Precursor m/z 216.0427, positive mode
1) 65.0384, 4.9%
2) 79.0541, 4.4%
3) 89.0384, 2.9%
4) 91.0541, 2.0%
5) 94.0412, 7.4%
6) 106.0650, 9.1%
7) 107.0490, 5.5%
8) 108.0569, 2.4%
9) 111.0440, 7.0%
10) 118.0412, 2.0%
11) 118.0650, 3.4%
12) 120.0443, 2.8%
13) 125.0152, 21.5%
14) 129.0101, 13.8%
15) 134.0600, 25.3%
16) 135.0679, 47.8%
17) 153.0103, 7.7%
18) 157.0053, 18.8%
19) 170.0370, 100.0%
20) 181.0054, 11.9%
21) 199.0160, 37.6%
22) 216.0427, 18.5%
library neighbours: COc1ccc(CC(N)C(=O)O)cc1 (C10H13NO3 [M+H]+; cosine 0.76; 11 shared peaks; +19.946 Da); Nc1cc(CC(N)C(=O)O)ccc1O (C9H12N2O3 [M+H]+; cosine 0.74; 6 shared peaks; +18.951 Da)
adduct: [M+H]+
candidate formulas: C9H10ClNO3 (+2.3 ppm), C6H11ClFNO4 (-3.0 ppm), C8H10NO4P (+3.2 ppm); 9 CHNOPSFCl formulas within 5 ppm
formula: C9H10ClNO3
fragments: 199.0160 C9H8ClO3+; 170.0370 C8H9ClNO+; 135.0679 C8H9NO+; 134.0600 C8H8NO+; 125.0152 C7H6Cl+
np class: Amino acids and Peptides / Small peptides
groups: carboxylic acid; phenol; primary amine; benzene ring; aryl chloride
smiles: NC(Cc1ccc(O)c(Cl)c1)C(=O)O
name: 3-Chloro-L-tyrosine
instrument: Orbitrap ID-X
collision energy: stepped or merged NCE 15/20/60
